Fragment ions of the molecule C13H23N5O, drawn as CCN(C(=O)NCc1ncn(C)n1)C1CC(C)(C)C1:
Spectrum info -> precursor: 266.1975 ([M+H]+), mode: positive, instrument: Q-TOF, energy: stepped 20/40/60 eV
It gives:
mass/charge = 69.045 83.086 96.056 113.083 128.144 139.062 154.123 266.198
INTENSITY = 7 100 70 6 83 99 8 23
CCS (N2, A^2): 166.2
